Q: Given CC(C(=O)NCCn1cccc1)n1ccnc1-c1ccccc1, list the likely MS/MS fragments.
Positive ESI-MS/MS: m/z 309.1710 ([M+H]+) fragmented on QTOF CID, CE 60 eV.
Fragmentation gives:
<peaks>
> m=145.0765 h=100
> m=104.0499 h=25
> m=94.0656 h=18
> m=91.0548 h=8
> m=118.0656 h=8
> m=120.0811 h=6
> m=80.0498 h=6
> m=77.0388 h=6
> m=121.0777 h=6
> m=171.0922 h=5
> m=93.0575 h=4
> m=109.0767 h=3
> m=92.0511 h=3
> m=78.0342 h=2
> m=117.0575 h=2
</peaks>
CCS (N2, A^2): 171.4
